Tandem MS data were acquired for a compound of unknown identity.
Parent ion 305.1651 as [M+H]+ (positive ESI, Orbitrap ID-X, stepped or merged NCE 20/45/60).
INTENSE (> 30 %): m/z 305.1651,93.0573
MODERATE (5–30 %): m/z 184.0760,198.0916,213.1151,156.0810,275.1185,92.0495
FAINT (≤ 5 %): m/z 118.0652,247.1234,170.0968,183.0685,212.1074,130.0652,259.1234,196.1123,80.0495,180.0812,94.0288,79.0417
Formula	C20H20N2O
Smiles	c1ccc(C=C2CC(CC)CC(=Cc3cccnc3)C2=O)cn1
